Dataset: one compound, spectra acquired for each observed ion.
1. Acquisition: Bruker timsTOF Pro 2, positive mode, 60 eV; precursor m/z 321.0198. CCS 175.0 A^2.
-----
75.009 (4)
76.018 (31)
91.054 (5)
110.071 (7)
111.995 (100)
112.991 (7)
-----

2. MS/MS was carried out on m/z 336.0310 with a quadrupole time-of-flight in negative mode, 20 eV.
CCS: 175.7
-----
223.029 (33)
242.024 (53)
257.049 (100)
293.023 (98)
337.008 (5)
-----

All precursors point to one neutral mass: 337.0391 from 321.0198 as [M+H-NH3]+, 337.0383 from 336.0310 as [M-H]-.
1. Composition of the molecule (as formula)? C15H13Cl2N3O2
2. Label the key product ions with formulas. from the [M+H-NH3]+ precursor, 111.995 C5H3ClN+; 76.018 C5H2N+; 75.009 C5HN+
3. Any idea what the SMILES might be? CC(NC(=O)c1ncccc1Cl)(C(N)=O)c1cccc(Cl)c1
